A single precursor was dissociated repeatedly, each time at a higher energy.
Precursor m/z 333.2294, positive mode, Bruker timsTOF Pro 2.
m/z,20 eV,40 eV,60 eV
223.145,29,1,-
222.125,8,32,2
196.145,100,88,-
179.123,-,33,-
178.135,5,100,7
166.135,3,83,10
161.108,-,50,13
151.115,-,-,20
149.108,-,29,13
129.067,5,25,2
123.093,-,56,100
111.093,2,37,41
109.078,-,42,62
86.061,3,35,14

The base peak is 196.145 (C10H18N3O+) when the collision energy is low and 123.093 (C7H11N2+) when it is high.
1. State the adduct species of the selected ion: [M+H]+
2. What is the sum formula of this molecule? C18H28N4O2
3. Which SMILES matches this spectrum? Cc1nn(C)c(C)c1C1OCCC1NC(=O)NCC1(C2CC2)CC1
